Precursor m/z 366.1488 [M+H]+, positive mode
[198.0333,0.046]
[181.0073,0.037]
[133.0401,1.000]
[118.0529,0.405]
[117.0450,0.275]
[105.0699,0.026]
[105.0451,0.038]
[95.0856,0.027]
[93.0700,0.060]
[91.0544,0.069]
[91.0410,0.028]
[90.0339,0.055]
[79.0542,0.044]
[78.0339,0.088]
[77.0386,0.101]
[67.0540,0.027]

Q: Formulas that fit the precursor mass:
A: C17H23N3O4S (+1.6 ppm), C15H25F2N3OS2 (+2.2 ppm), C16H28ClNO4S (-3.4 ppm); 82 CHNOPSFCl formulas within 10 ppm
Q: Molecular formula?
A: C17H23N3O4S
Q: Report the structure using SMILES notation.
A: CCOC1CC(NS(=O)(=O)c2c[nH]c3ncccc23)C12CCOCC2
Q: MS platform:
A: Bruker timsTOF Pro 2
Q: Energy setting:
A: 60 eV
Q: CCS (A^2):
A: 189.1
